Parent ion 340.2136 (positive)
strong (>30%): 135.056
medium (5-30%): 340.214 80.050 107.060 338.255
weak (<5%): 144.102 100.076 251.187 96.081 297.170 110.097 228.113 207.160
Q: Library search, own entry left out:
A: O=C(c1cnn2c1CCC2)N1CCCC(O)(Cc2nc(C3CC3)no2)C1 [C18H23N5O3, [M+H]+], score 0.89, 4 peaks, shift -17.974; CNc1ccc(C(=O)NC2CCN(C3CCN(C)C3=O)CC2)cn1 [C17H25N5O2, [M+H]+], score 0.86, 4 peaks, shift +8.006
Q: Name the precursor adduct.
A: [M+H]+
Q: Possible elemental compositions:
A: C19H25N5O (+1.2 ppm), C16H26FN5O2 (-2.2 ppm), C17H30N3O2P (-3.7 ppm), C14H25F4N5 (+5.1 ppm), C13H27F2N5O3 (-5.5 ppm); 23 CHNOPSFCl formulas within 10 ppm
Q: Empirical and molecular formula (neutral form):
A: C19H25N5O
Q: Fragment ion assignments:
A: 135.056 C7H7N2O+, 107.060 C6H7N2+, 80.050 C5H6N+
Q: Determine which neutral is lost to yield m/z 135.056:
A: C12H19N3
Q: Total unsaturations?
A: 10
Q: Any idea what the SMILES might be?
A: CNc1ccc(C(=O)N(C)CC2CCN(C)C2c2cccnc2)cn1
Q: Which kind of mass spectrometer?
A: Bruker timsTOF Pro 2
Q: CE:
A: 20/40/60 eV combined
Q: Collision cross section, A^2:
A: 184.8
